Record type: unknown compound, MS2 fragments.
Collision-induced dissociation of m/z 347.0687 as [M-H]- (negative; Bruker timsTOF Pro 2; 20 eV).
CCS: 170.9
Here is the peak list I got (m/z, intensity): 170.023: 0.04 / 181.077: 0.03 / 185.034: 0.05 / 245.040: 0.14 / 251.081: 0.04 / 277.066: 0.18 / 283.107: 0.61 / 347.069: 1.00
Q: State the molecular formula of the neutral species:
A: C14H15F3N2O3S
Q: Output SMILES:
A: COC1CCC(NS(=O)(=O)c2ccc(C(F)(F)F)c(C#N)c2)C1
